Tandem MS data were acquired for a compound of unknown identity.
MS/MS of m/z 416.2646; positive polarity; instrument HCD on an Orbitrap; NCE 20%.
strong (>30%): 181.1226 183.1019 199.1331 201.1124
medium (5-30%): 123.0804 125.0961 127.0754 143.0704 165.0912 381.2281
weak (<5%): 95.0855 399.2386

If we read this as [M+NH4]+, the neutral should be 416.2646 - 18.0338 = 398.2308 Da.
34 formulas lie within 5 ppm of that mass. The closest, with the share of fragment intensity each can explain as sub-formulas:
C21H34O7 +0.8 ppm, 97%
C20H32F2N4S -2.0 ppm, 41%
C22H30N4O3 -2.6 ppm, 67%
C22H35FO3S +4.2 ppm, 66%
C17H33F3N4OS -4.9 ppm, 71%
Second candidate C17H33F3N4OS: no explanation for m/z 181.1226. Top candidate C21H34O7: C11H17O2+.
Scoring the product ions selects C21H34O7 (mass error +0.8 ppm, RDBE 5).
Diagnostic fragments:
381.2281 C21H33O6+, loss of H5NO
201.1124 C10H17O4+, loss of C11H21NO3
199.1331 C11H19O3+, loss of C10H19NO4
183.1019 C10H15O3+, loss of C11H23NO4
181.1226 C11H17O2+, loss of C10H21NO5
165.0912 C10H13O2+, loss of C11H25NO5
143.0704 C7H11O3+, loss of C14H27NO4
127.0754 C7H11O2+, loss of C14H27NO5
123.0804 C8H11O+, loss of C13H27NO6
Hence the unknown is C(C(C)=O)C1CCC(C(C)C(=O)OC(CC)CC2CCC(C(C)C(=O)O)O2)O1, corresponding to C21H34O7.
